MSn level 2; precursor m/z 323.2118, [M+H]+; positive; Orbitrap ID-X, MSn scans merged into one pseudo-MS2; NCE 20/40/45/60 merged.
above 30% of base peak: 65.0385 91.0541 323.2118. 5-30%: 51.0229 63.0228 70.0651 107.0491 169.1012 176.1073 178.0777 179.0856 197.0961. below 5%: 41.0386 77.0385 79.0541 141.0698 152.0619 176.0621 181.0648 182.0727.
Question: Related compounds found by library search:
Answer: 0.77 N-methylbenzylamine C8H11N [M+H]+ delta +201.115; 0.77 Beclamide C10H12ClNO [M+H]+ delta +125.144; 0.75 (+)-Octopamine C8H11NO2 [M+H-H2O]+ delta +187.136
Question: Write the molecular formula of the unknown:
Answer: C21H26N2O
Question: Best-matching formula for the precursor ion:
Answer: C21H27N2O+
Question: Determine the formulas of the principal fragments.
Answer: 197.0961 C14H13O+, 179.0856 C14H11+, 178.0777 C14H10+, 107.0491 C7H7O+, 91.0541 C7H7+, 70.0651 C4H8N+, 65.0385 C5H5+, 63.0228 C5H3+
Question: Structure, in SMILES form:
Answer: c1ccc(COc2ccccc2CNC2CN3CCC2CC3)cc1
